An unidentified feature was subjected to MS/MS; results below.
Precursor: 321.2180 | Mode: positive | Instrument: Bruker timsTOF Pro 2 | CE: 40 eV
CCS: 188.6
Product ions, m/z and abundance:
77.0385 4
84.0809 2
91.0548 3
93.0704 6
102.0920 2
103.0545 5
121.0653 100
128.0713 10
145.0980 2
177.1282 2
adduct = [M+H]+
formula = C18H28N2O3
smiles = CC(C)COc1ccc(C(C)NC(=O)N2CCC(CO)C2)cc1
